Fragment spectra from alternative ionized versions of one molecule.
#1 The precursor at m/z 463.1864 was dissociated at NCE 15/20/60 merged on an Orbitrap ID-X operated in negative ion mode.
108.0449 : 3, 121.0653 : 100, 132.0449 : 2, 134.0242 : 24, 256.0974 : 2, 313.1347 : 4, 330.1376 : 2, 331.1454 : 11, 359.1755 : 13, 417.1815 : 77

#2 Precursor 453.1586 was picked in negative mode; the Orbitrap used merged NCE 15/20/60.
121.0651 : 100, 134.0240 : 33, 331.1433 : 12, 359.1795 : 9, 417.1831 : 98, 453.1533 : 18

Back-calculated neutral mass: 418.1882 from 463.1864 as [M+HCOO]-; 418.1892 from 453.1586 as [M+Cl]-.
formula	C25H26N2O4
fragments	from the [M+HCOO]- precursor, 417.1815 C25H25N2O4-, 359.1755 C23H23N2O2-, 313.1347 C21H17N2O-, 134.0242 C7H4NO2-, 121.0653 C8H9O-
smiles	CCOc1ccccc1NC(=O)c1cccc(NC(=O)COc2c(C)cccc2C)c1
name	3-{[(2,6-dimethylphenoxy)acetyl]amino}-N-(2-ethoxyphenyl)benzamide
